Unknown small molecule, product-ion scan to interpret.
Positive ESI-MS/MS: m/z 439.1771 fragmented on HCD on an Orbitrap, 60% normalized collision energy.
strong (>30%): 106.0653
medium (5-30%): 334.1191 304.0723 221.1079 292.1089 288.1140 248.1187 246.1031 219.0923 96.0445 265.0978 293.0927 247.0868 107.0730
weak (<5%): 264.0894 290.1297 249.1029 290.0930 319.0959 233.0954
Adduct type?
[M+H]+
Main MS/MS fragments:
334.1191 C19H16N3O3+; 221.1079 C15H13N2+; 106.0653 C7H8N+
Neutral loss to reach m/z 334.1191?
C7H7N
What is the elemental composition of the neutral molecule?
C26H22N4O3
From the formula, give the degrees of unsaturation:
18
What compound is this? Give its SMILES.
Cc1noc(C)c1-c1cnc2c(-c3ccc(C(=O)O)cc3)cn(C(C)c3ccccn3)c2c1
